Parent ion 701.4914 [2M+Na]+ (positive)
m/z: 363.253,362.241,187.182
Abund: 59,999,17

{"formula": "C18H33N3O3", "fragments": "362.241 C18H33N3NaO3+", "rdbe": "4", "smiles": "CC(C)(C)C(O)CN1CCN(C(=O)C2CCC(C(N)=O)CC2)CC1", "instrument": "Bruker timsTOF Pro 2", "collision_energy": "60 eV", "ccs": "280.5"}
